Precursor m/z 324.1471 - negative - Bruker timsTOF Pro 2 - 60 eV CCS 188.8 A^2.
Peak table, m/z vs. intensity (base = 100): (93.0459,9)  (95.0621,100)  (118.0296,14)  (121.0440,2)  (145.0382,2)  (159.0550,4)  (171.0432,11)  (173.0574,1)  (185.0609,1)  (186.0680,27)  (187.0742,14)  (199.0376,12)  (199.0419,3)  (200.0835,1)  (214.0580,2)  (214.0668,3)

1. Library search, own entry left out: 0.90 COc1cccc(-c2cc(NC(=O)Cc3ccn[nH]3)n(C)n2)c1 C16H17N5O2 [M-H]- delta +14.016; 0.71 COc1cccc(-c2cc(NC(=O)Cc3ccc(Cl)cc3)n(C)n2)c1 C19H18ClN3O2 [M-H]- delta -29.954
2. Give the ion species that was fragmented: [M-H]-
3. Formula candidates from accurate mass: C17H19N5O2 (+1.5 ppm), C14H23N5O2S (-8.8 ppm), C15H29Cl2NO2 (-9.7 ppm); 31 CHNOPSFCl formulas within 10 ppm
4. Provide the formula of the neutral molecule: C17H19N5O2
5. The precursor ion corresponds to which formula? C17H18N5O2-
6. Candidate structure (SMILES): c1cc(OC)cc(-c2cc(NC(=O)Cc3cc(C)[nH]n3)n(C)n2)c1
